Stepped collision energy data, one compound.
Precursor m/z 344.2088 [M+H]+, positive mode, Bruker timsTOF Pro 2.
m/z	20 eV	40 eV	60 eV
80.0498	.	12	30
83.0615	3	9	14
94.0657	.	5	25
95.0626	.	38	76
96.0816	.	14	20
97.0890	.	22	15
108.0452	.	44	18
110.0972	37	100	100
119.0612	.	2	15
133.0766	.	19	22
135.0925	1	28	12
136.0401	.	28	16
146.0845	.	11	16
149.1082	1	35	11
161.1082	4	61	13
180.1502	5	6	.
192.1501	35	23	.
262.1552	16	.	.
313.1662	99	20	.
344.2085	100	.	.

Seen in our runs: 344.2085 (C18H26N5O2+) tops the low-energy scan, 110.0972 (C7H12N+) tops the high-energy scan.
Question: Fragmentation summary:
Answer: 313.1662 C17H21N4O2+; 262.1552 C14H20N3O2+; 192.1501 C11H18N3+; 161.1082 C10H13N2+; 149.1082 C9H13N2+; 146.0845 C9H10N2+; 136.0401 C7H6NO2+; 135.0925 C8H11N2+
Question: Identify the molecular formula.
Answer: C18H25N5O2
Question: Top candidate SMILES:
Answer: CN1CCCC(CNC(=O)c2cc(C3CC3)no2)C1c1ccnn1C
